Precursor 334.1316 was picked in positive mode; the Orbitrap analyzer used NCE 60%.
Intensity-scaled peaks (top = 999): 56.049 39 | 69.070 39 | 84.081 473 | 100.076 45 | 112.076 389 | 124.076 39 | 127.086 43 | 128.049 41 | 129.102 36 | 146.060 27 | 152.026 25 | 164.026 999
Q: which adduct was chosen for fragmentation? [M+H]+. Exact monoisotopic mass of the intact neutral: 333.1244. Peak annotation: 164.026 C9H7ClN+, 127.086 C6H11N2O+, 112.076 C6H10NO+, 100.076 C5H10NO+, 84.081 C5H10N+. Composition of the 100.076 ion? C5H10NO+. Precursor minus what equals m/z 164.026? C8H14N2O2. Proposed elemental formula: C17H20ClN3O2. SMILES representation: C1CC(C(N)=O)CN(C(=O)CCn2ccc3cc(Cl)ccc32)C1.
